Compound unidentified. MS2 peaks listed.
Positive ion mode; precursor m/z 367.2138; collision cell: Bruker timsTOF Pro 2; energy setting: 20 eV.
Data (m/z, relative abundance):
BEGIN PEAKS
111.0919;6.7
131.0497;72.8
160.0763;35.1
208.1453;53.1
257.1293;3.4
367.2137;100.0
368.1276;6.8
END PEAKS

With [M+H]+ as the ion type, we get M = 367.2138 - 1.0073 = 366.2065.
Elemental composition C21H26N4O2 (+2.6 ppm, RDBE 11), picked from 41 formulas within 10 ppm.
Main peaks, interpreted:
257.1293 C15H17N2O2+, loss of C6H10N2
208.1453 C11H18N3O+, loss of C10H9NO
160.0763 C10H10NO+, loss of C11H17N3O
131.0497 C9H7O+, loss of C12H20N4O
111.0919 C6H11N2+, loss of C15H16N2O2
Verdict: Cc1nn(C)c(C)c1C1C(CNCc2cc3ccccc3o2)CC(=O)N1C (formula C21H26N4O2).
